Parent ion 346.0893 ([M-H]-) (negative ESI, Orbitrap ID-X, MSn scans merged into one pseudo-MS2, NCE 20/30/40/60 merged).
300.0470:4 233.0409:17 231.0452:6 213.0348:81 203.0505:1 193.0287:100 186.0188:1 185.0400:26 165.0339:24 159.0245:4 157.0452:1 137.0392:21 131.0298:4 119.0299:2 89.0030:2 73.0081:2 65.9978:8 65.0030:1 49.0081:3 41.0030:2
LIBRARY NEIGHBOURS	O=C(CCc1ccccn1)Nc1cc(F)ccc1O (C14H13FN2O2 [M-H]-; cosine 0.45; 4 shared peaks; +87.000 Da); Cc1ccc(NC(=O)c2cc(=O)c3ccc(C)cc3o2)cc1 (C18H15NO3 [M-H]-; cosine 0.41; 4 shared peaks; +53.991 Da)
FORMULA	C18H15F2NO4
NEUTRAL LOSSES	C2H6O (ethanol) to 300.0470
CLASS	Phenylpropanoids and polyketides / Neoflavonoids
SMILES	CCOC(=O)C1=C(N)Oc2cc(O)ccc2C1c1ccc(F)cc1F
